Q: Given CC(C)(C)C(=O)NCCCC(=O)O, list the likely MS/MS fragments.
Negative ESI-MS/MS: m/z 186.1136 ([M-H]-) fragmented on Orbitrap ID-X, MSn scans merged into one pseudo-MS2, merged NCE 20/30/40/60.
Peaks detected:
41.9983 ... 20 <CNO->, 100.0765 ... 18 <C5H10NO->, 140.1079 ... 7 <C8H14NO->, 142.1235 ... 100 <C8H16NO->, 168.1029 ... 3 <C9H14NO2->, 186.1133 ... 56 <C9H16NO3->
